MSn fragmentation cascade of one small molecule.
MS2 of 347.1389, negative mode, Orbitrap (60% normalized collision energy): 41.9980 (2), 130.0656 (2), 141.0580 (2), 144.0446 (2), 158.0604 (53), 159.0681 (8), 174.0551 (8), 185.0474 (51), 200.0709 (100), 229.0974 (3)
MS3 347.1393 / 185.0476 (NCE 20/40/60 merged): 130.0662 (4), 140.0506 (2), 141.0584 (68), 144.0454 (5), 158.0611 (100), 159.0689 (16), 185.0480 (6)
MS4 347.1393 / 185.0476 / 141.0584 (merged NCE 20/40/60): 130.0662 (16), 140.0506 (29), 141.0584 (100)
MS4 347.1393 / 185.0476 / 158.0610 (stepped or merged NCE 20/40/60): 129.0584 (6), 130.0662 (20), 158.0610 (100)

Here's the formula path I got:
C21H19N2O3-, minus C10H12NO gives C11H7NO2-, minus CO2 gives C10H7N-
1. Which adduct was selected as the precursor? [M-H]-
2. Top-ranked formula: C21H20N2O3
3. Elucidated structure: COC(=O)c1ccc2[nH]c3c(c2c1)CCN(C(=O)Cc1ccccc1)C3
